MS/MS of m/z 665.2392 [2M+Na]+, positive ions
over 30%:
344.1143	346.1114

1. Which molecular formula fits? C16H20ClN3O2
2. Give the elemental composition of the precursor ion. C32H40Cl2N6NaO4+
3. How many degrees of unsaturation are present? 8
4. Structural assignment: CCn1ncc(Cl)c1C(=O)NC(C)(C)c1ccccc1OC
5. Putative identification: 4-chloro-1-ethyl-N-[2-(2-methoxyphenyl)propan-2-yl]-1H-pyrazole-5-carboxamide
6. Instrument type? Bruker timsTOF Pro 2
7. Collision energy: 20/40/60 eV combined
8. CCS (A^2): 234.8
